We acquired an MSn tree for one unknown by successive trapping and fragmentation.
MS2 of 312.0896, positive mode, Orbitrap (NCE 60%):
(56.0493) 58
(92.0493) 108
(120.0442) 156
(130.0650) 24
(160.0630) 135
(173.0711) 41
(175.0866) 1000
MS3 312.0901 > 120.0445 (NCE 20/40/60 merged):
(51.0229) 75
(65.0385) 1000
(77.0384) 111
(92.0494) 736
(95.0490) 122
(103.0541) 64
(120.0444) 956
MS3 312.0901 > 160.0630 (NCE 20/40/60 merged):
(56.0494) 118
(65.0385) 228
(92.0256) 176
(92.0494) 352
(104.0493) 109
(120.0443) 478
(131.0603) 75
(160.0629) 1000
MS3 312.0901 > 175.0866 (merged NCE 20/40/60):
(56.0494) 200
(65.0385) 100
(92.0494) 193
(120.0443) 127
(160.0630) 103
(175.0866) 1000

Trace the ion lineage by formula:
C17H15ClN3O+ -(C7H4ClN)-> C10H11N2O+
Give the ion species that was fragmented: [M+H]+. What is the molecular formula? C17H14ClN3O. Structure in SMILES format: CCc1nc2ccccc2c(=O)n1N=Cc1ccc(Cl)cc1.
